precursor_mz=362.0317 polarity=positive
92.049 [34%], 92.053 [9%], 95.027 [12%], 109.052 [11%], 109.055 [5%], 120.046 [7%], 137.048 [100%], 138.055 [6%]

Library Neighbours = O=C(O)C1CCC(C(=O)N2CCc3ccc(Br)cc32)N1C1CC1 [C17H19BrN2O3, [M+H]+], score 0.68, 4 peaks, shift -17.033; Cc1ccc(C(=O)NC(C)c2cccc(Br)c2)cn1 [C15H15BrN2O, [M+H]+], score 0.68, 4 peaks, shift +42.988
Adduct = [M+H]+
Formula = C14H10F3NO5S
Fragments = 138.055 C7H8NO2+, 137.048 C7H7NO2+, 109.052 C6H7NO+, 92.049 C6H6N+
Smiles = S(=O)(=O)(Nc1cccc(C(=O)O)c1)c1ccccc1OC(F)(F)F
Name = 3-[2-(trifluoromethoxy)benzenesulfonamido]benzoic acid
Instrument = Bruker timsTOF Pro 2
Collision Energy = 40 eV
